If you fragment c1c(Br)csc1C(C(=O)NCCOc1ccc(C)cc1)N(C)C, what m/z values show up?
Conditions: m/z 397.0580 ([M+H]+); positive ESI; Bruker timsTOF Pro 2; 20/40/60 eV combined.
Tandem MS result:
INTENSE (> 30 %) at m/z 105.0704,133.0651,352.0004.
MODERATE (5–30 %) at m/z 110.0187,150.0917,162.0920,174.9216,190.0868,215.9486,217.9633,219.9427,245.9586,397.0584.
